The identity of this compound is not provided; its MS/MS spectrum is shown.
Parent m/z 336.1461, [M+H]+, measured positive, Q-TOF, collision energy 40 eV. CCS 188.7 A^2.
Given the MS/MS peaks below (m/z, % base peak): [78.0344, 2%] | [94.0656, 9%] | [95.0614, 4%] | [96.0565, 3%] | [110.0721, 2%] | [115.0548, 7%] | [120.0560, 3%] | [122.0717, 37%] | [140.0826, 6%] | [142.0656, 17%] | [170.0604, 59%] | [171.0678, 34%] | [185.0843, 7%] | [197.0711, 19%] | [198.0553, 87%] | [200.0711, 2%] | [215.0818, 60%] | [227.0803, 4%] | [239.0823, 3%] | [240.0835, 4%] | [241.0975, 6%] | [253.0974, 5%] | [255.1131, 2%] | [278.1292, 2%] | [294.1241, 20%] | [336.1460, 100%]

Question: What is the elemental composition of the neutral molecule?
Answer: C18H17N5O2
Question: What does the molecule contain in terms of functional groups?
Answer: amide, benzene ring, pyridine
Question: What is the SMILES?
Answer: O=C(NC1CCc2ncnn2C1)c1cccc(Oc2ccncc2)c1
